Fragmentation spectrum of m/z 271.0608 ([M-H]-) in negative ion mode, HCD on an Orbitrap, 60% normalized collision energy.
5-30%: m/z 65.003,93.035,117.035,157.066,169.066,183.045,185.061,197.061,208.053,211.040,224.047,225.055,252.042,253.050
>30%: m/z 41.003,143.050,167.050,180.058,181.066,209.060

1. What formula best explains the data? C15H12O5
2. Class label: Benzenoids > Benzene and substituted derivatives > Benzoic acids and derivatives
3. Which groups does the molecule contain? lactone, phenol, benzene ring
4. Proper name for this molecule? (3R)-6,8-dihydroxy-3-(4-hydroxyphenyl)-3,4-dihydroisochromen-1-one
5. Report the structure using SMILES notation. O=C1OC(c2ccc(O)cc2)Cc2cc(O)cc(O)c21
